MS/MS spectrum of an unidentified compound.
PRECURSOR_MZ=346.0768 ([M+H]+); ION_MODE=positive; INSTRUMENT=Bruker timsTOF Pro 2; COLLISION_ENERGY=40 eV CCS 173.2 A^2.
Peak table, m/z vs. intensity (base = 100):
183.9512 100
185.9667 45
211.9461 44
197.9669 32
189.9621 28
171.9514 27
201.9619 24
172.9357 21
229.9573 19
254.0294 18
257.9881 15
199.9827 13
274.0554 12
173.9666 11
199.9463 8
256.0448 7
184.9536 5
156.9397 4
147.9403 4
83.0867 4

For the [M+H]+ case the neutral comes to 346.0768 - 1.0073 = 345.0695 Da.
Allowing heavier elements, C13H20BrN3O3 fits at +2.1 ppm (RDBE 5).
Going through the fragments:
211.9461 C6H3BrN3O+, loss of C7H18O2
201.9619 C5H5BrN3O+, loss of C8H16O2
197.9669 C6H5BrN3+, loss of C7H16O3
189.9621 C4H5BrN3O+, loss of C9H16O2
185.9667 C5H5BrN3+, loss of C8H16O3
183.9512 C5H3BrN3+, loss of C8H18O3
171.9514 C4H3BrN3+, loss of C9H18O3
Hence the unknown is CCOC(=O)c1ncc(Br)c(NCC(O)C(C)(C)C)n1, corresponding to C13H20BrN3O3.
